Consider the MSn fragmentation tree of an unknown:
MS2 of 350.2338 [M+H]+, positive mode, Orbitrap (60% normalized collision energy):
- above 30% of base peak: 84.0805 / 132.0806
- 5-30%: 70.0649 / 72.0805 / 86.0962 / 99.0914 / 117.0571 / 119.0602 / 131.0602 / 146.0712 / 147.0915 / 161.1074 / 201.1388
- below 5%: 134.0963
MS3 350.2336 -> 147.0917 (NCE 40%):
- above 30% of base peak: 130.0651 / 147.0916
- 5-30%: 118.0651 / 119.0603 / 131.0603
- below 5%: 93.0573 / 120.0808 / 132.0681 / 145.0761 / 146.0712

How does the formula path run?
C21H28N5+ -(C12H17N3)-> C9H11N2+
Question: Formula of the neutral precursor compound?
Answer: C21H27N5
Question: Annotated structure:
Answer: NCCCCN(Cc1nc2ccccc2[nH]1)C1CCCc2cccnc21
